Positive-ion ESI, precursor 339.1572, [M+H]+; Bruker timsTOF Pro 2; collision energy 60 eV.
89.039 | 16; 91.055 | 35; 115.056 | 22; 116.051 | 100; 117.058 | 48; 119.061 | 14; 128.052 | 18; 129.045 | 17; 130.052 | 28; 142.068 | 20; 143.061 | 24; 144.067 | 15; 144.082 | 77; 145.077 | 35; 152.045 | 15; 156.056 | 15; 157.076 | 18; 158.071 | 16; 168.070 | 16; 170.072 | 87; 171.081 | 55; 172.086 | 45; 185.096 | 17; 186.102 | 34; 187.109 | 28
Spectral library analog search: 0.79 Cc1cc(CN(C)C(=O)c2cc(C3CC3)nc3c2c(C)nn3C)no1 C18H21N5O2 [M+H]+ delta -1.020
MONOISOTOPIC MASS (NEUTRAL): 338.1491
Formulas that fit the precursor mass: C17H18N6O2 (+2.4 ppm), C13H23F5O4 (-5.1 ppm), C13H24ClFN4O3 (-6.4 ppm), C16H25F3O2S (-8.3 ppm), C18H23FO5 (-9.0 ppm); 55 CHNOPSFCl formulas within 10 ppm
Neutral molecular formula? C17H18N6O2
The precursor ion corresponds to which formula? C17H19N6O2+
Structure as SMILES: Cc1nn(C)c2nc(C3CC3)cc(C(=O)Nc3nccn(C)c3=O)c12
